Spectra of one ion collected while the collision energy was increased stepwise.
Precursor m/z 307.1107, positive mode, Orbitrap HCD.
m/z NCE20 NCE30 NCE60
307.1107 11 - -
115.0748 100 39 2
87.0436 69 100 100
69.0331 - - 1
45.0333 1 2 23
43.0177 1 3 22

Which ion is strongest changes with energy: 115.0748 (C6H11O2+) at the low end, 87.0436 (C4H7O2+) at the high end.
Adduct: [M+H]+
Fragments: 115.0748 C6H11O2+; 87.0436 C4H7O2+; 45.0333 C2H5O+; 43.0177 C2H3O+
Formula: C15H18N2O3S
Smiles: CCOC(=O)CCCSc1nc2ccccc2c(=O)n1C
Name: ethyl 4-[(3-methyl-4-oxo-3,4-dihydroquinazolin-2-yl)sulfanyl]butanoate
